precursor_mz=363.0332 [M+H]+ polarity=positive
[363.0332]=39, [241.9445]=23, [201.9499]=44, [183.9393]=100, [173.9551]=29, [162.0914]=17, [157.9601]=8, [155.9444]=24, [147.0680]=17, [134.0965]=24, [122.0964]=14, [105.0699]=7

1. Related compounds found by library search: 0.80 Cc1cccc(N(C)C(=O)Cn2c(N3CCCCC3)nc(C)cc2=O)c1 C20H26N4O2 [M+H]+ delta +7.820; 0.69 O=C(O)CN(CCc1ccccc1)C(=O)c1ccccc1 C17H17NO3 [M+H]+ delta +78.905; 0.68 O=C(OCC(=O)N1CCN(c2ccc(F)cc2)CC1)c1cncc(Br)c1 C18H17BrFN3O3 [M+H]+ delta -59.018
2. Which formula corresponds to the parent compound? C16H15BrN2O3
3. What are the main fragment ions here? 201.9499 C6H5BrNO2+, 183.9393 C6H3BrNO+, 173.9551 C5H5BrNO+, 155.9444 C5H3BrN+, 134.0965 C9H12N+
4. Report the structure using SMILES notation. Cc1cccc(N(C)C(=O)COC(=O)c2cncc(Br)c2)c1
5. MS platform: Orbitrap ID-X
6. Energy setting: NCE 20/30/60 merged
